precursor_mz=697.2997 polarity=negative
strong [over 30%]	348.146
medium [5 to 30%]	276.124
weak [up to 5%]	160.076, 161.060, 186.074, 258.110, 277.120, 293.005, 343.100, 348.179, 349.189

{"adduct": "[2M-H]-", "formula": "C19H19N5O2", "smiles": "N#CCC1(CN2C(=O)CCc3cc(NC(=O)c4cn[nH]c4)ccc32)CC1", "instrument": "Bruker timsTOF Pro 2", "collision_energy": "20/40/60 eV combined", "ccs": "267.1"}
